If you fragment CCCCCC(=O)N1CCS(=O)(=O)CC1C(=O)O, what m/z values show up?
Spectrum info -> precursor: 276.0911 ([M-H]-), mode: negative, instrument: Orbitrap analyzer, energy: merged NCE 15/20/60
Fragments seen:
# Major (above 30% of base peak)
140.1076
# Moderate (5-30%)
57.0341, 97.0653, 113.0967, 232.1008
# Minor (below 5%)
276.0906
